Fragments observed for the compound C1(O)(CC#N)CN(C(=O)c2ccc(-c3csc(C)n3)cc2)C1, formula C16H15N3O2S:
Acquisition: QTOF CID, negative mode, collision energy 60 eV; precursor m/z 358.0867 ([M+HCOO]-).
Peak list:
174.0377 : 100; 216.0481 : 50; 200.0149 : 25; 158.0073 : 24; 132.0017 : 23; 188.0538 : 18; 241.0441 : 18; 95.0255 : 15; 279.0490 : 14; 200.0194 : 13; 202.0320 : 10; 198.0368 : 10
CCS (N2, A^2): 194.5
